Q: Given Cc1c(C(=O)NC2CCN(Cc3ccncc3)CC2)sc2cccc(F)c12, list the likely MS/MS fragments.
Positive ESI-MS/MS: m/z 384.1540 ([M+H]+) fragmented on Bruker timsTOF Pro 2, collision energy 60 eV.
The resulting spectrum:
[80.051(9), 92.051(11), 106.066(2), 121.046(2), 133.046(3), 145.011(14), 165.018(88) [C9H6FS+], 175.124(3), 193.013(100) [C10H6FOS+]]
